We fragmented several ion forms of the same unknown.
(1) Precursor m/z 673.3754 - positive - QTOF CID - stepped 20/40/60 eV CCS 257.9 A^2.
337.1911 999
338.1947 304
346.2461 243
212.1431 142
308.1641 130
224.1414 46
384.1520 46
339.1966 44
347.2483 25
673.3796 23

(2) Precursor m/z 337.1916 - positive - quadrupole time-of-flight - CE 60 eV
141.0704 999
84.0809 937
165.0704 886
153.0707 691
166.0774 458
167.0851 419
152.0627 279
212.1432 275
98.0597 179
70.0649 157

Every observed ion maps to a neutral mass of 336.1841 from 673.3754 as [2M+H]+, 336.1843 from 337.1916 as [M+H]+.
- Elemental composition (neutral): C21H24N2O2
- Main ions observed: from the [M+H]+ precursor, 166.0774 C13H10+, 165.0704 C13H9+, 153.0707 C12H9+, 141.0704 C11H9+, 84.0809 C5H10N+
- Structure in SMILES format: O=C1CCC(C(=O)N2CCC(c3cccc4ccccc34)CC2)CN1
- Structure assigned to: 5-[4-(naphthalen-1-yl)piperidine-1-carbonyl]piperidin-2-one
